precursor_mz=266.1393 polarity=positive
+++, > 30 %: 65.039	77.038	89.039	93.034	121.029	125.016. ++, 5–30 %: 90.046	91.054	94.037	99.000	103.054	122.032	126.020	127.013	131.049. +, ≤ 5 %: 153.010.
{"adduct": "[M+H]+", "neutral_mass": "265.1314", "candidate_formulas": "C11H20FNO5 (-2.0 ppm), C14H19NO4 (+2.3 ppm), C7H16FN7O3 (+8.1 ppm); 13 CHNOPSFCl formulas within 10 ppm", "formula": "C14H19NO4", "smiles": "CCOc1ccccc1C(=O)NC(C)CC(=O)OC", "instrument": "Bruker timsTOF Pro 2", "collision_energy": "60 eV", "ccs": "158.2"}
